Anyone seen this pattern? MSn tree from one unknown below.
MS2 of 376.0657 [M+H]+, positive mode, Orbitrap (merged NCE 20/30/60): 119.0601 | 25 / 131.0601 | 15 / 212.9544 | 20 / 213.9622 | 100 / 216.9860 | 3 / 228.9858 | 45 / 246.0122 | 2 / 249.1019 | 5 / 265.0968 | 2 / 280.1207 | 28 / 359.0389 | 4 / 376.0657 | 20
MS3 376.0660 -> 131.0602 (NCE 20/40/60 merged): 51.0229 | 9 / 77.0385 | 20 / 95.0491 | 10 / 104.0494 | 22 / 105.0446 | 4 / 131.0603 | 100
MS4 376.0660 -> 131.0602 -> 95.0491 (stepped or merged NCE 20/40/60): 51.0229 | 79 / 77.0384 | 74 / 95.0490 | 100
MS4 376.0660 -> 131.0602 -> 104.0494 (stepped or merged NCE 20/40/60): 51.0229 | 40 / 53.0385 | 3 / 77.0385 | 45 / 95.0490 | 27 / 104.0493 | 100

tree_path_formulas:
C17H19BrN3O2+ -(C9H12BrNO2)-> C8H7N2+ -(CHN)-> C7H6N+
1. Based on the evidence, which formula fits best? C17H18BrN3O2
2. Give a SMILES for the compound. COc1cc(Br)cc(CNCc2nc3ccccc3[nH]2)c1OC
